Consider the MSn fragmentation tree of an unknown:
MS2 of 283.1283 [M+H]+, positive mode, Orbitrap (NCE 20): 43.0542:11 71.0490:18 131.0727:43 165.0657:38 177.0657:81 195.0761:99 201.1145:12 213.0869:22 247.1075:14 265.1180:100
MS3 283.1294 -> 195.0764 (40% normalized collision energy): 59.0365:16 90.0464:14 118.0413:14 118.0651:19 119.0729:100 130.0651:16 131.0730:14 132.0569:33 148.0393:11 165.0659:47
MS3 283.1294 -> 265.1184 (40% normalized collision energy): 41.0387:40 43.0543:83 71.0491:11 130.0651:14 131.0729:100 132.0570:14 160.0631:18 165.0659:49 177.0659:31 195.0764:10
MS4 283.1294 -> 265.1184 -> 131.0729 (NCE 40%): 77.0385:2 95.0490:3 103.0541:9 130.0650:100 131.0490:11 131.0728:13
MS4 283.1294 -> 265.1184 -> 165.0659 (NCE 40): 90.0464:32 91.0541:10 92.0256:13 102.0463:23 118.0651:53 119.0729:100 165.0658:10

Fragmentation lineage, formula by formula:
C13H19N2O5+ -(C4H8O2)-> C9H11N2O3+
C13H19N2O5+ -(H2O)-> C13H17N2O4+ -(C4H8NO4)-> C9H9N+
C13H19N2O5+ -(H2O)-> C13H17N2O4+ -(C5H8O2)-> C8H9N2O2+
Q: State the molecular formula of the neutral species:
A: C13H18N2O5
Q: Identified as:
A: Corynecin III
Q: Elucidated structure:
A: CC(C)C(=O)NC(CO)C(O)c1ccc([N+](=O)[O-])cc1
